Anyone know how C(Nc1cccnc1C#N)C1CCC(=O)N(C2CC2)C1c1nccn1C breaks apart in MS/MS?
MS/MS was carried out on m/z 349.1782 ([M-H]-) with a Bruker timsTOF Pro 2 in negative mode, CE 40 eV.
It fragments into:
118.0414	100.0
135.0917	7.2
103.0295	6.3
349.1763	5.8
200.0814	3.0
81.0460	2.7
91.0298	2.7
